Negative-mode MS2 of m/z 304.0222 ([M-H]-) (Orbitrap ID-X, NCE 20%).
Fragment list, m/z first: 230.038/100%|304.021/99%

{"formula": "C13H11N3O2S2", "smiles": "COc1ccc(-c2csc(N3C(=O)CNC3=S)n2)cc1", "name": "3-[4-(4-methoxyphenyl)-1,3-thiazol-2-yl]-2-thioxoimidazolidin-4-one"}
